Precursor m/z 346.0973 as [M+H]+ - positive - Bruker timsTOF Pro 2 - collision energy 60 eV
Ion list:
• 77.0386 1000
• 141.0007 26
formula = C15H15N5O3S
fragments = 77.0386 C6H5+
rdbe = 11
smiles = O=S(=O)(c1ccccc1)N1CCCC1c1nc(-c2cc[nH]n2)no1
